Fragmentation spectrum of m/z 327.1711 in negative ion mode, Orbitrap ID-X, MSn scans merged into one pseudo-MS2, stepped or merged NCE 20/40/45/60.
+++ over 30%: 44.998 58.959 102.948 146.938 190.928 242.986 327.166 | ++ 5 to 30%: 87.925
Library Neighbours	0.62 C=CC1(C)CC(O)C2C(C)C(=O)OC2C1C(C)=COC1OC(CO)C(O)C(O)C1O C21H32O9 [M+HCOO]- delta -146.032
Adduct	[M-H]-
Neutral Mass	328.1787
Candidate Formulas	C19H24N2O3 (-1.0 ppm), C11H26ClFN6O2 (-1.8 ppm), C12H21FN8O2 (+3.7 ppm); 18 CHNOPSFCl formulas within 5 ppm
Formula	C19H24N2O3
Groups	amide; alcohol; benzene ring; piperidine
Smiles	O=C(c1c[nH]cc1Cc1ccccc1)N1CCC(OCCO)CC1
